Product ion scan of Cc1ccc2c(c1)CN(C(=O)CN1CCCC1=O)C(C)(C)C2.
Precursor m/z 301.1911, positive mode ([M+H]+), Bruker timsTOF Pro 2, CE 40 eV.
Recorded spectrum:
159.1174 100 C12H15+
157.1017 10 C12H13+
144.0940 43 C11H12+
142.0769 5 C11H10+
131.0859 53 C10H11+
130.0776 14 C10H10+
129.0704 20 C10H9+
126.0549 7 C6H8NO2+
119.0862 13 C9H11+
117.0702 21 C9H9+
116.0614 4 C9H8+
115.0542 5 C9H7+
105.0703 34 C8H9+
98.0604 86 C5H8NO+
91.0543 7 C7H7+
70.0654 10 C4H8N+
CCS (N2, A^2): 173.0
